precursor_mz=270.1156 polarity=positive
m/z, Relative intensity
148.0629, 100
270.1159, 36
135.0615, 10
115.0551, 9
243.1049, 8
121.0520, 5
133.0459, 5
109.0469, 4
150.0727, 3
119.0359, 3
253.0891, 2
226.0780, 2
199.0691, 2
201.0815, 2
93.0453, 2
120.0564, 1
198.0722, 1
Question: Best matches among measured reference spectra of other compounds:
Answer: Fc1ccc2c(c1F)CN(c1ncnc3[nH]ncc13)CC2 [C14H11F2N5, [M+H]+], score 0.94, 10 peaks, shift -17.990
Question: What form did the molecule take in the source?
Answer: [M+H]+
Question: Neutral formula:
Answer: C14H12FN5
Question: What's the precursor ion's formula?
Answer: C14H13FN5+
Question: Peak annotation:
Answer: 148.0629 C6H6N5+, 135.0615 C9H8F+, 133.0459 C9H6F+, 121.0520 C5H5N4+, 115.0551 C9H7+
Question: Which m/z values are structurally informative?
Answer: 109.0469 = fluorobenzyl
Question: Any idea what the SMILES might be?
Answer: Fc1cccc2c1CN(c1ncnc3[nH]ncc13)CC2
Question: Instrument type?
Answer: Bruker timsTOF Pro 2
Question: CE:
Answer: 40 eV
Question: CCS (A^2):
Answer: 159.2
